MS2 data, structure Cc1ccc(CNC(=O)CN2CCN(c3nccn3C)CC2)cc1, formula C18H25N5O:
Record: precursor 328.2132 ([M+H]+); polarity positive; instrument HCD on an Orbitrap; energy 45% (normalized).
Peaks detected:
mz|height [%]
82.065|45
98.071|100
105.070|41
110.071|4
122.071|24
124.087|28
179.129|87
328.213|19
